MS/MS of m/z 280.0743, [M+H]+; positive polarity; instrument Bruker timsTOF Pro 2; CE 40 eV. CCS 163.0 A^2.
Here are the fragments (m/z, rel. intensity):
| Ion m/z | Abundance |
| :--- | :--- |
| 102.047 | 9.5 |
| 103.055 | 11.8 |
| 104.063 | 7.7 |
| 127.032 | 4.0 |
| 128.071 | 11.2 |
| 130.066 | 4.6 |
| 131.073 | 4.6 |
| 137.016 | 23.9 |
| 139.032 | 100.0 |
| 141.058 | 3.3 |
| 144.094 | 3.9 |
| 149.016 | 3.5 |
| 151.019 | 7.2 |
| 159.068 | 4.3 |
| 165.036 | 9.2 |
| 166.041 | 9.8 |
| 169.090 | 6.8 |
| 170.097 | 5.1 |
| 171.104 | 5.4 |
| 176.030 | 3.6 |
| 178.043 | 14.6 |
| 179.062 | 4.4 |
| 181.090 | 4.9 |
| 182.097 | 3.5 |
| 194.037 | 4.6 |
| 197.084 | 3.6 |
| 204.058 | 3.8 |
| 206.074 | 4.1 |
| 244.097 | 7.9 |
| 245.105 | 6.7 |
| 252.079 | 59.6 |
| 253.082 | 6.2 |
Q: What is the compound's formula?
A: C14H14ClNO3
Q: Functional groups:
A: carboxylic acid; amide; benzene ring; pyrrolidine; aryl chloride
Q: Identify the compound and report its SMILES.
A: O=C(O)C1CCN(C(=O)C2Cc3ccc(Cl)cc32)C1
Q: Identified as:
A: 1-{4-chlorobicyclo[4.2.0]octa-1,3,5-triene-7-carbonyl}pyrrolidine-3-carboxylic acid
